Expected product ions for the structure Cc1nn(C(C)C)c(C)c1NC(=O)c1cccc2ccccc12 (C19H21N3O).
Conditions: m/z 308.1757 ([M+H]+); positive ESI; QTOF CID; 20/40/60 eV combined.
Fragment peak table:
LARGE, above 30% of base peak:
127.0553 [C10H7+], 155.0504 [C11H7O+], 266.1299 [C16H16N3O+], 308.1763 [C19H22N3O+]
MEDIUM, 5-30%:
110.0720 [C5H8N3+], 129.0708 [C10H9+]
SMALL, below 5%:
138.0670 [C6H8N3O+], 248.1185 [C16H14N3+]
CCS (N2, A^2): 182.2
